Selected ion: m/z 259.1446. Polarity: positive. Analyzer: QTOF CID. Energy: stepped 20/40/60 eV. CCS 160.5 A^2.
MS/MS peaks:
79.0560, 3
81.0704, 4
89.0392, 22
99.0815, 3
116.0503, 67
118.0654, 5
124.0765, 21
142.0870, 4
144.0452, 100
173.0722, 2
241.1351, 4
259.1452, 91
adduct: [M+H]+
formula: C15H18N2O2
name: 1-(indolizine-2-carbonyl)-2,2-dimethylpyrrolidin-3-ol
smiles: CC1(C)C(O)CCN1C(=O)c1cc2ccccn2c1
